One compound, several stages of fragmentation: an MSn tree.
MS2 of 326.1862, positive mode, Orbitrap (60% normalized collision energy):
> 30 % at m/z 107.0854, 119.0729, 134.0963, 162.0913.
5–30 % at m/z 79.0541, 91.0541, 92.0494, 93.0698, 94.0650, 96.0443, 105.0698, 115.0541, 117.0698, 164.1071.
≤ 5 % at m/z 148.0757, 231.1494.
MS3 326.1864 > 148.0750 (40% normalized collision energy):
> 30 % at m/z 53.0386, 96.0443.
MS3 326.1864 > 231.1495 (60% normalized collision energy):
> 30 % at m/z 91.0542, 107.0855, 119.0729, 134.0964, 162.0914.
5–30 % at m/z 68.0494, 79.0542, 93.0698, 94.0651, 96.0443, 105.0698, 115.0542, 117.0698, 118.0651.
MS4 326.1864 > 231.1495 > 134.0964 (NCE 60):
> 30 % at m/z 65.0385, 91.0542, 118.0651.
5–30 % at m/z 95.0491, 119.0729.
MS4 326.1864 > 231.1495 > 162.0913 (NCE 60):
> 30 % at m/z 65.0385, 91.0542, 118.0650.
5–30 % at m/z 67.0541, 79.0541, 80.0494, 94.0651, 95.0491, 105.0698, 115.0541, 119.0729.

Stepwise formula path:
C19H24N3O2+ -(C10H14N2O)-> C9H10NO+
C19H24N3O2+ -(C5H5NO)-> C14H19N2O+ -(C5H7NO)-> C9H12N+
C19H24N3O2+ -(C5H5NO)-> C14H19N2O+ -(C4H7N)-> C10H12NO+
{"adduct": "[M+H]+", "formula": "C19H23N3O2", "smiles": "Cc1nc(C(C)C)ccc1C(=O)N1CCC(Oc2ccccn2)C1"}
